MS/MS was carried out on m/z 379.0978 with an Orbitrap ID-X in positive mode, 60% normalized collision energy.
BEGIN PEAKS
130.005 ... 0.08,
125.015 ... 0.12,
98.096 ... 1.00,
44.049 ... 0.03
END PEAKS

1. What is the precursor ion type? [M+H]+
2. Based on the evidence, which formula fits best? C19H20Cl2N2O2
3. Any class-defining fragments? 125.015 = chlorobenzyl
4. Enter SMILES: O=C(Cc1ccccc1Cl)N1CCC(COc2ccncc2Cl)CC1
